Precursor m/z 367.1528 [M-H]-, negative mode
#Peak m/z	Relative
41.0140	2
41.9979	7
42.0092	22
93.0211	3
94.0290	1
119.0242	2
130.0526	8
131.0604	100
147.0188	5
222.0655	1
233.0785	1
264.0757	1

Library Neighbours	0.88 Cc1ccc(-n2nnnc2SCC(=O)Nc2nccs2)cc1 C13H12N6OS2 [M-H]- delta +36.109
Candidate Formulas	C10H22ClFN10O2 (+0.3 ppm), C18H20N6O3 (+1.1 ppm), C18H28N2O2S2 (+2.3 ppm); 40 CHNOPSFCl formulas within 5 ppm
Formula	C18H20N6O3
Fragments	41.9979 CNO-
Smiles	COCCOc1cc(C(=O)NCc2nnnn2-c2ccc(C)cc2)ccn1
Instrument	Orbitrap ID-X
Collision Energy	NCE 60
